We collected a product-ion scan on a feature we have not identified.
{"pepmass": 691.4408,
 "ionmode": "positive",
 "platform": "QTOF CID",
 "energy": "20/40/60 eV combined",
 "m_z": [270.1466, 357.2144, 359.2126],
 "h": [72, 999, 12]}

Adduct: [2M+Na]+
Formula: C19H30N2O3
Smiles: Cc1ccc(C)c(OCCN2CCCC(O)(CC(=O)N(C)C)C2)c1
